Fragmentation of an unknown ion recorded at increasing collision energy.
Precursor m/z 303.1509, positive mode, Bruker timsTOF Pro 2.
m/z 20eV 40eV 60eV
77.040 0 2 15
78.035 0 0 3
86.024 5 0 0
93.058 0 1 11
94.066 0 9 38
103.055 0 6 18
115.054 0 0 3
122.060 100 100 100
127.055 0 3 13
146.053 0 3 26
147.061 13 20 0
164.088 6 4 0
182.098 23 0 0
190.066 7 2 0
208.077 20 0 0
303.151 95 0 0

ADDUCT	[M+H]+
FRAGMENTS	208.077 C11H11FNO2+, 182.098 C10H13FNO+, 147.061 C10H8F+, 146.053 C10H7F+, 122.060 C7H8NO+, 93.058 C6H7N+
FORMULA	C17H19FN2O2
SMILES	Cc1cc(C)c(C(=O)N2CC(O)CC2c2cccc(F)c2)[nH]1
